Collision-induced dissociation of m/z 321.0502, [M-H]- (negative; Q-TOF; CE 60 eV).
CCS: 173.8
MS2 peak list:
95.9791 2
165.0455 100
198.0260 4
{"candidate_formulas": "C18H11FN2OS (-0.4 ppm), C15H9F3N2O3 (+2.9 ppm), C12H13ClF6O (+4.9 ppm); 98 CHNOPSFCl formulas within 10 ppm", "formula": "C18H11FN2OS", "fragments": "198.0260 C11H6N2S-", "smiles": "N#Cc1cc(-c2ccccc2)sc1NC(=O)c1ccc(F)cc1"}
